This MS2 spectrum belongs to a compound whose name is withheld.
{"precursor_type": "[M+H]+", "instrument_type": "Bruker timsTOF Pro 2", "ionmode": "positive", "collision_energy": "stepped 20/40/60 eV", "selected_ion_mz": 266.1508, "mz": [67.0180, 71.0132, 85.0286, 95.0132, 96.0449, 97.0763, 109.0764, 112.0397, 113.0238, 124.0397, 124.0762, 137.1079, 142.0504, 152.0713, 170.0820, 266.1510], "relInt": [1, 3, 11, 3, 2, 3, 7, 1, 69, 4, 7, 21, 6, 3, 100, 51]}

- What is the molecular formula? C13H19N3O3
- Inferred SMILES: Cc1cc(C)n(CCCNC(=O)C2CC2C(=O)O)n1
